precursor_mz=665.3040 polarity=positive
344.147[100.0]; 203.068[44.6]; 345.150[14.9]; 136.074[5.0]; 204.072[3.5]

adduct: [2M+Na]+
formula: C17H23NO5
precursor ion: C34H46N2NaO10+
fragments: 344.147 C17H23NNaO5+; 136.074 C6H11NNaO+
smiles: c1(C)ccc(OCC(=O)N(CC(=O)O)C2CCOCC2)c(C)c1
instrument: Bruker timsTOF Pro 2
collision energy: 40 eV
ccs: 249.7
